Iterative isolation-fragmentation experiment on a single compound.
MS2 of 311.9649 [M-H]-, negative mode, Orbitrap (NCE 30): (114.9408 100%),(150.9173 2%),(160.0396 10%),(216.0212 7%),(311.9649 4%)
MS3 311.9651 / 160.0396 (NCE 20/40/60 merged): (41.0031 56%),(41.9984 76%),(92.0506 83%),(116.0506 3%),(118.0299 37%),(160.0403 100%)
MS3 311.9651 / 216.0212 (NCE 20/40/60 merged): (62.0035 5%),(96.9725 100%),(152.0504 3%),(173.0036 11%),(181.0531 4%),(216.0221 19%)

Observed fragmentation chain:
C13H8Cl2NO2S-, minus C4H2Cl2S gives C9H6NO2-
What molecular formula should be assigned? C13H9Cl2NO2S. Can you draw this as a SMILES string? CC(=O)c1ccc(NC(=O)c2cc(Cl)sc2Cl)cc1.
